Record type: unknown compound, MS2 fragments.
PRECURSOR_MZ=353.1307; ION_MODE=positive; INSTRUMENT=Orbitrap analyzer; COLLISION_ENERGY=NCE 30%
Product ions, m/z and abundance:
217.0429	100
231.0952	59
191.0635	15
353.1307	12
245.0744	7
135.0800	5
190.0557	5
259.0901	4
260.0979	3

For [M+H]+ the neutral molecule weighs 353.1307 - 1.0073 = 352.1234.
Even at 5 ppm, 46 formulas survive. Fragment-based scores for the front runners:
C18H22FO4P -1.6 ppm, 100%
C12H16N8O5 -2.7 ppm, 100%
C20H20N2O2S -3.2 ppm, 100%
In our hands C20H20N2O2S and C12H16N8O5 covered the product ions equally; we went with C20H20N2O2S (-3.2 ppm, RDBE 12).
Reading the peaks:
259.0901 C14H15N2OS+, loss of C6H6O
245.0744 C13H13N2OS+, loss of C7H8O
231.0952 C13H15N2S+, loss of C7H6O2
217.0429 C11H9N2OS+, loss of C9H12O
191.0635 C10H11N2S+, loss of C10H10O2
190.0557 C10H10N2S+, loss of C10H11O2
135.0800 C9H11O+, loss of C11H10N2OS
Fragment-to-structure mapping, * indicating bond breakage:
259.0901 *C(CC)C(=O)Nc1nc(-c2ccccc2)c(C)s1
217.0429 *C(=O)Nc1nc(-c2ccccc2)c(C)s1
191.0635 *Nc1nc(-c2ccccc2)c(C)s1
190.0557 *Nc1nc(-c2ccccc2)c(C)s1
Answer: N-(5-methyl-4-phenyl-1,3-thiazol-2-yl)-2-phenoxybutanamide; C20H20N2O2S; C(C)C(Oc1ccccc1)C(=O)Nc1nc(-c2ccccc2)c(C)s1
